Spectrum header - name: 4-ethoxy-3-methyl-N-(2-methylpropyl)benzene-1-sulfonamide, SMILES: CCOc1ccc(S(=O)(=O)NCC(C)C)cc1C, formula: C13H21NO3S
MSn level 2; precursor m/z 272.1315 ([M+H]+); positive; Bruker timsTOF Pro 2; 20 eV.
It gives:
Peak: 199.043 / 100 <C9H11O3S+>
Peak: 135.081 / 39 <C9H11O+>
Peak: 151.076 / 18
Peak: 91.054 / 6 <C7H7+>
Peak: 201.039 / 5
Peak: 123.044 / 5
Peak: 79.054 / 3 <C6H7+>
Peak: 107.086 / 2 <C8H11+>
